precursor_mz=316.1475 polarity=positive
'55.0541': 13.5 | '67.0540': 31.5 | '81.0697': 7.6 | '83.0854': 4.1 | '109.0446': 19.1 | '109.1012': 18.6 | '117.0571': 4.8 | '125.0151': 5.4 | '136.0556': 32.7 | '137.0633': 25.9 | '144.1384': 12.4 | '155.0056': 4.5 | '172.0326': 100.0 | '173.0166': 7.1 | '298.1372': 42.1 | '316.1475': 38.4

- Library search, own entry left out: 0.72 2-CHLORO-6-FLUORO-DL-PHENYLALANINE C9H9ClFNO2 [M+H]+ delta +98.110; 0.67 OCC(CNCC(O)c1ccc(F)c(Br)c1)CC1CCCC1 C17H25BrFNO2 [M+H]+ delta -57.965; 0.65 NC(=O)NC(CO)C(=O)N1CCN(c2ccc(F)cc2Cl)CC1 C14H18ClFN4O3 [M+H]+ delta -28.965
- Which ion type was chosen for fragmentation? [M+H]+
- Monoisotopic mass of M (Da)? 315.1401
- Formulas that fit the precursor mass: C16H23ClFNO2 (+0.3 ppm), C17H21N3OS (-1.0 ppm), C11H24Cl2FN5 (+3.0 ppm), C10H18FN9S (+3.9 ppm), C18H22NO2P (+4.5 ppm); 15 CHNOPSFCl formulas within 5 ppm
- Proposed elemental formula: C16H23ClFNO2
- Anyone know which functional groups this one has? alcohol, secondary amine, benzene ring, aryl fluoride, aryl chloride
- What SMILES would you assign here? OCC(NCC(O)c1ccc(F)cc1Cl)C1CCCCC1
- Instrument: Orbitrap ID-X
- CE: NCE 20/30/60 merged
